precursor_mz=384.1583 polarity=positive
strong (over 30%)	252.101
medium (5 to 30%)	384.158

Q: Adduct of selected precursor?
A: [M+H]+
Q: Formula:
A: C20H22ClN5O
Q: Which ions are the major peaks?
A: 252.101 C11H15ClN5+
Q: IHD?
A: 12
Q: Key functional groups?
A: amide; benzene ring; pyridine; aryl chloride
Q: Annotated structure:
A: O=C(CCc1ccccc1)N1CCCN(c2nnc3ccc(Cl)cn23)CC1
Q: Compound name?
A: 1-(4-{6-CHLORO-[1,2,4]TRIAZOLO[4,3-A]PYRIDIN-3-YL}-1,4-DIAZEPAN-1-YL)-3-PHENYLPROPAN-1-ONE
Q: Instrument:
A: Orbitrap ID-X
Q: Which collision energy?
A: NCE 30%
